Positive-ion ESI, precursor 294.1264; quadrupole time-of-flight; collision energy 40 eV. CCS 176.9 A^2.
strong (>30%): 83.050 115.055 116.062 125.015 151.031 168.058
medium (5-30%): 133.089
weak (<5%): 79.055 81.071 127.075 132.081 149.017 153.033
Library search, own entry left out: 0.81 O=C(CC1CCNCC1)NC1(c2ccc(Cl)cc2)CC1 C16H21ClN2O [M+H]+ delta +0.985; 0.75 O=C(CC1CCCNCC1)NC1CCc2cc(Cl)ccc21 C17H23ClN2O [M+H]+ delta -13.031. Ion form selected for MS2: [M+H]+. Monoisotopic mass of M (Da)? 293.1183. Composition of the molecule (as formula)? C16H20ClNO2. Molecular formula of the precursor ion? C16H21ClNO2+. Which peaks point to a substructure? 125.015 = chlorobenzyl. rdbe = 7. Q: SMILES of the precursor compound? O=C(CC1CCOCC1)NC1CC1c1ccc(Cl)cc1. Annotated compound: N-[(1R,2S)-2-(4-chlorophenyl)cyclopropyl]-2-(oxan-4-yl)acetamide.
